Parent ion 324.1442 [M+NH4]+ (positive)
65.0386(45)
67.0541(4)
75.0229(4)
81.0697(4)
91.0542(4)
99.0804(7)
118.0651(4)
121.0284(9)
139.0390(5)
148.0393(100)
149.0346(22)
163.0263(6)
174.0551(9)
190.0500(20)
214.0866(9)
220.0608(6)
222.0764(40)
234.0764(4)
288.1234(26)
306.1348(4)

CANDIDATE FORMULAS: C16H18O6 (+0.1 ppm), C10H19FN6S2 (+2.3 ppm), C8H16FN8O2P (-4.6 ppm); 25 CHNOPSFCl formulas within 5 ppm
FORMULA: C16H18O6
DIAGNOSTIC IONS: 91.0542 = benzyl/tropylium
CLASS: Organic oxygen compounds > Organooxygen compounds > Carbonyl compounds
SMILES: CC1CCCC2OC2C(=O)c2c(O)cc(O)cc2CC(=O)O1
NAME: 10,11-Epoxycurvularin
MAIN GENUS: Penicillium
INSTRUMENT: Orbitrap ID-X, MSn scans merged into one pseudo-MS2
COLLISION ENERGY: NCE 15/20/40/60 merged
